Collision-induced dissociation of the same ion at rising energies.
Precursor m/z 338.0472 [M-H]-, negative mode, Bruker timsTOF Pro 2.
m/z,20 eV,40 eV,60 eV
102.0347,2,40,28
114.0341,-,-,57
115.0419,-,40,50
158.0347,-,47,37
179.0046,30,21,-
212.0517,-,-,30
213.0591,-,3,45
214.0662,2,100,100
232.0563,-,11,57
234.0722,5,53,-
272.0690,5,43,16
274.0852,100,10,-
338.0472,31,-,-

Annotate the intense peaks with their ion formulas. 179.0046 C8H5NO2S-; 158.0347 C8H5F3-; 114.0341 C8H4N-; 102.0347 C7H4N-. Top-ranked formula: C16H12F3NO2S. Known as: 3-({[3-(trifluoromethyl)phenyl]methanesulfonyl}methyl)benzonitrile. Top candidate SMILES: N#Cc1cccc(CS(=O)(=O)Cc2cccc(C(F)(F)F)c2)c1.
